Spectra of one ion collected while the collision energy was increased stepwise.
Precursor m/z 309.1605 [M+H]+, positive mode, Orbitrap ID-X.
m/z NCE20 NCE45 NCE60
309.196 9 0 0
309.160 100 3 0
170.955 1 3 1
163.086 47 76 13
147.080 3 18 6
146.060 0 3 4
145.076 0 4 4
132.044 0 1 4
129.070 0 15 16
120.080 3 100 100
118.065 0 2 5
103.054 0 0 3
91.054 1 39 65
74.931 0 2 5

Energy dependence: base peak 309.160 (C19H21N2O2+) at low CE -> 120.080 (C8H10N+) at high CE.
Major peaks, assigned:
163.086 C9H11N2O+, 147.080 C10H11O+, 129.070 C10H9+, 120.080 C8H10N+, 91.054 C7H7+
Empirical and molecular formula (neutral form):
C19H20N2O2
What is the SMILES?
O=C(CCCc1ccccc1)Nc1ccc2c(c1)C(=O)NCC2
